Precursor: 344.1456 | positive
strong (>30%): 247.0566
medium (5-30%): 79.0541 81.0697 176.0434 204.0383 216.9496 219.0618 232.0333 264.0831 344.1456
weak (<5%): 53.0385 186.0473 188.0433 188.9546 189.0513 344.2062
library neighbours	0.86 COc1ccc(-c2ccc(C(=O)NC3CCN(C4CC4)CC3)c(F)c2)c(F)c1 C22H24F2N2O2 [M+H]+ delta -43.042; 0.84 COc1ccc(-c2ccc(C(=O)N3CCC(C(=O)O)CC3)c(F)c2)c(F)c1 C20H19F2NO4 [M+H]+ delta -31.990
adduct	[M+H-H2O]+
formula	C20H21F2NO3
name	2',3-difluoro-N-[2-(1-hydroxycyclobutyl)ethyl]-4'-methoxy-[1,1'-biphenyl]-4-carboxamide
smiles	COc1ccc(-c2ccc(C(=O)NCCC3(O)CCC3)c(F)c2)c(F)c1
instrument	Orbitrap ID-X
collision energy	merged NCE 20/30/60
